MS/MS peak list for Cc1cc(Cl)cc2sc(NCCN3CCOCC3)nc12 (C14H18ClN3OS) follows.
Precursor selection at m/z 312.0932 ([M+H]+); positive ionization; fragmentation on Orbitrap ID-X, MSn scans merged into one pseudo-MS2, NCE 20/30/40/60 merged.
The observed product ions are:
mz,intensity,formula
42.0338,9,C2H4N+
70.0649,11,C4H8N+
84.0804,4,C5H10N+
114.0911,52,C6H12NO+
148.0214,4,C8H6NS+
156.9871,7,
163.0449,6,
183.9981,10,C8H7ClNS+
189.0480,8,C10H9N2S+
198.0137,12,
225.0247,100,C10H10ClN2S+
312.0931,45,C14H19ClN3OS+
